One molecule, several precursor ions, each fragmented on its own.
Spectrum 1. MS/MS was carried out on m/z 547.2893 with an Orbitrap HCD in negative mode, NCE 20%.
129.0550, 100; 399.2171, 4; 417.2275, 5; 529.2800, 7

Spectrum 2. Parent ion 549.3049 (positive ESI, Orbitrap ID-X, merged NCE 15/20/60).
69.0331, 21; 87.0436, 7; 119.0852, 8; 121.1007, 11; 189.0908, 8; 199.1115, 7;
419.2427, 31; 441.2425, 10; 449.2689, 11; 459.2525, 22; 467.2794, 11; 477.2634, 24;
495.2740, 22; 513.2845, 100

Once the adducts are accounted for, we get 548.2966 from 547.2893 as [M-H]-; 548.2976 from 549.3049 as [M+H]+.
{"formula": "C30H44O9", "fragments": "from the [M-H]- precursor, 529.2800 C30H41O8-; 417.2275 C24H33O6-; 399.2171 C24H31O5-; 129.0550 C6H9O3-", "class": "Lipids and lipid-like molecules > Prenol lipids", "np_class": "Terpenoids; Triterpenoids; Lanostane, Tirucallane and Euphane triterpenoids", "name": "20-Hydroxylganoderic acid G", "smiles": "C12=C(C(O)CC3C1(C)CCC(O)C3(C)C)C1(C)C(=O)CC(C(C)(O)CC(=O)CC(C)C(=O)O)C1(C)C(O)C2=O"}
